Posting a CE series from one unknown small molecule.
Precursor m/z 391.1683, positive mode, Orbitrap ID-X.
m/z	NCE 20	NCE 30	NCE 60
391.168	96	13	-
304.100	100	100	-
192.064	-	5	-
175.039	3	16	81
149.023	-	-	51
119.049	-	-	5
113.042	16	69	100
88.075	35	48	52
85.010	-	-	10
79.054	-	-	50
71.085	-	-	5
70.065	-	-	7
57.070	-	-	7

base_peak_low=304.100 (C16H18NO3S+); base_peak_high=113.042 (C6H9S+)
Adduct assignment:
[M+H]+
Main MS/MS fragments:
304.100 C16H18NO3S+; 175.039 C10H7O3+; 113.042 C6H9S+; 88.075 C4H10NO+
Which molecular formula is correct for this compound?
C20H26N2O4S
Predicted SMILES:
C1CN(C2(CNC(=O)c3cc4cccc(OC)c4o3)CCSCC2)CCO1
